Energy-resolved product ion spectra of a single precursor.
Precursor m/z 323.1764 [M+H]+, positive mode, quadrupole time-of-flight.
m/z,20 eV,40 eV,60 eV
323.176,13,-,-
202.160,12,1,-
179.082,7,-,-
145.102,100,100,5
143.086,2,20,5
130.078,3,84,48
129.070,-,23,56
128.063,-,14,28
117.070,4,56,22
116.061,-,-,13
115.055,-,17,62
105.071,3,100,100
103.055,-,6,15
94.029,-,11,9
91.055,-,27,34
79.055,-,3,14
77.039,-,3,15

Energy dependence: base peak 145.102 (C11H13+) at low CE -> 105.071 (C8H9+) at high CE.
Q: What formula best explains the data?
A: C20H22N2O2
Q: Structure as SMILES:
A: c1cnc(C(=O)N(C2CC2)C2CC(c3ccccc3C)C2)c(O)c1
